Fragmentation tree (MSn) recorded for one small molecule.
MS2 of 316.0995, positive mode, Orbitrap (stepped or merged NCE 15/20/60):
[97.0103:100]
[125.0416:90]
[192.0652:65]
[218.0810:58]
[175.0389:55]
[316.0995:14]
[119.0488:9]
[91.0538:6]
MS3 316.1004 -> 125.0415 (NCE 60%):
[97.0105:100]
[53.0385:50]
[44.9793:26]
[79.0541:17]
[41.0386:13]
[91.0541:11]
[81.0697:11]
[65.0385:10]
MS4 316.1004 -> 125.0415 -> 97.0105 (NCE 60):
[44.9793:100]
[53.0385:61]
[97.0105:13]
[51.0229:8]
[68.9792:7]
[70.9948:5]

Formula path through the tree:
C17H18NO3S+ -(C10H9NO3)-> C7H9S+ -(C2H4)-> C5H5S+
1. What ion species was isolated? [M+H]+
2. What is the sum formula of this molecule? C17H17NO3S
3. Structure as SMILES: COc1cccc2cc(C(=O)NC(C)Cc3cccs3)oc12
